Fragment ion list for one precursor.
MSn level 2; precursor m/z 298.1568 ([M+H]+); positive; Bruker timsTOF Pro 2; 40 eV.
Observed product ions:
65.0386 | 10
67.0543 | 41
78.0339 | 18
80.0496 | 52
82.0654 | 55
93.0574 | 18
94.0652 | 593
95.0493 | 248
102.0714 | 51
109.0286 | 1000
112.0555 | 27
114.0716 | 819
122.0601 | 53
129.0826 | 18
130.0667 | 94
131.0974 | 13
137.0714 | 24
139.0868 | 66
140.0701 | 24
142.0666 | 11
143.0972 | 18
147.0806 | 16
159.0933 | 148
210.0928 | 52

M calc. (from [M+H]+): 298.1568 - 1.0073 = 297.1495 Da
My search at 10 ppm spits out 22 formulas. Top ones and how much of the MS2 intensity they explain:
C15H24NO3P +0.5 ppm, 72%
C14H20FN3O3 +2.2 ppm, 100%
C14H23N3O2S -5.3 ppm, 72%
C17H19N3O2 +6.0 ppm, 73%
C12H20ClN7 +8.9 ppm, 72%
The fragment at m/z 114.0716 argues against C17H19N3O2, since only C14H20FN3O3 gives a fit, namely C6H9FN+.
Top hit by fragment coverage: C14H20FN3O3 [+2.2 ppm, RDBE 6]
Identify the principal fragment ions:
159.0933 C7H12FN2O+, loss of C7H9NO2
130.0667 C6H9FNO+, loss of C8H12N2O2
114.0716 C6H9FN+, loss of C8H12N2O3
109.0286 C6H5O2+, loss of C8H16FN3O
94.0652 C6H8N+, loss of C8H13FN2O3
Formula C14H20FN3O3 - structure Cc1ccc(C(=O)N(C)CC2CC(F)CN2CC(N)=O)o1.
